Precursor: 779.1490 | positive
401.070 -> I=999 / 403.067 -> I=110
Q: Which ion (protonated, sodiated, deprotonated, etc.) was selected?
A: [2M+Na]+
Q: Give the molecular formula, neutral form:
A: C18H19ClN2O3S
Q: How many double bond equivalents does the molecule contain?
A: 10
Q: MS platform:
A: Bruker timsTOF Pro 2
Q: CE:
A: 40 eV
Q: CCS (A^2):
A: 255.8
